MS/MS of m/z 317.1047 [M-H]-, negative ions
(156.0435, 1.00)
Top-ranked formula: C18H14N4O2
Q: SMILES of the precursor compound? c1ccc2c(c1)OCCC2c1nc(-c2ccc3nc[nH]c3c2)no1
MS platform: Orbitrap ID-X
CE: NCE 45%
